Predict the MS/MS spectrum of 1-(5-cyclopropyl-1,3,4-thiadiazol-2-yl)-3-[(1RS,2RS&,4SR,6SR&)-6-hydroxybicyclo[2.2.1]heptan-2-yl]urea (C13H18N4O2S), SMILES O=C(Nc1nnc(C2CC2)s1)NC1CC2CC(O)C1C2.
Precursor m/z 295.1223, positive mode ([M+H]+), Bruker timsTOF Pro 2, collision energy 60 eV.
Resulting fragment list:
LARGE (>30%) at m/z 69.0082 75.0012 77.0385 91.0543 93.0697 100.0218 142.0440 168.0232.
